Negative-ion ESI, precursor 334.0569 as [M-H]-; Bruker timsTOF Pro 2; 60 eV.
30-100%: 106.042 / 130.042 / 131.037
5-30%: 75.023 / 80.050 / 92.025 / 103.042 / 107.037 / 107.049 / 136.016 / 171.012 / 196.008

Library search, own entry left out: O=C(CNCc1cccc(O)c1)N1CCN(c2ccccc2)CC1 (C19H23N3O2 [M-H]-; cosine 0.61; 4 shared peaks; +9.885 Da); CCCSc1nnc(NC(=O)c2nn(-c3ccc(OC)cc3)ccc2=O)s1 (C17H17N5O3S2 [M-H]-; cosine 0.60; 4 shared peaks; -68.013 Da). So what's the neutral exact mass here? 335.0639. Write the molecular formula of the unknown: C13H15F2NO5S. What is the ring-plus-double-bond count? 6. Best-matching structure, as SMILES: c1(OC)cc(S(=O)(=O)NC2(C)CC(F)(F)C2)ccc1C(=O)O. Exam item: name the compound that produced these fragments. 4-[(3,3-difluoro-1-methylcyclobutyl)sulfamoyl]-2-methoxybenzoic acid.
